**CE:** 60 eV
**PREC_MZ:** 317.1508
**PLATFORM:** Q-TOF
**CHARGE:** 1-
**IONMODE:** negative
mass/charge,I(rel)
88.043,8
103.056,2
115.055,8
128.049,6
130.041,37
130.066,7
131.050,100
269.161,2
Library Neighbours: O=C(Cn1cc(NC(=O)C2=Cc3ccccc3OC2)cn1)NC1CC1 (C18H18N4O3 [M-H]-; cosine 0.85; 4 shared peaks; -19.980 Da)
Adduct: [M-H]-
Formula: C17H22N2O4
Fragments: 131.050 C9H7O-, 130.066 C9H8N-, 130.041 C9H6O-, 128.049 C9H6N-, 115.055 C9H7-
Smiles: CN(CC(=O)O)CC1CN(C(=O)C2Cc3ccccc32)CCO1
Name: 2-{[(4-{bicyclo[4.2.0]octa-1,3,5-triene-7-carbonyl}morpholin-2-yl)methyl](methyl)amino}acetic acid
